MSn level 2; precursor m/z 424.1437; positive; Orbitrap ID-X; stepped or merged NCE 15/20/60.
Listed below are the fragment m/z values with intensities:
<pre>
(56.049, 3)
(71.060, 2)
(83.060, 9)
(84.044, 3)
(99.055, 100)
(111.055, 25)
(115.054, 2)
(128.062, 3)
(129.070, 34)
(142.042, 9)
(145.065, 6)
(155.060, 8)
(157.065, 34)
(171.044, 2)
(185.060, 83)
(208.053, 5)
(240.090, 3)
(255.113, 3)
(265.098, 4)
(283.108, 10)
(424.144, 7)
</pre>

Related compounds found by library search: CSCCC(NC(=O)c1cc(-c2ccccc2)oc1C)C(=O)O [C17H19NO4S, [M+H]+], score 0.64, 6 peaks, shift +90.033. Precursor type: [M+H]+. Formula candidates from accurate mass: C16H24F2N3O6P (-1.5 ppm), C15H24Cl2FN7O2 (+2.8 ppm), C23H22ClN3O3 (+3.4 ppm); 89 CHNOPSFCl formulas within 5 ppm. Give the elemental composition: C23H22ClN3O3. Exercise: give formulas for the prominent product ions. 185.060 C12H9O2+, 157.065 C11H9O+, 129.070 C10H9+, 111.055 C5H7N2O+, 99.055 C4H7N2O+. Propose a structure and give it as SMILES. CC(CC(=O)Nc1cccc(Cl)c1C)=NNC(=O)COc1ccc2ccccc2c1.
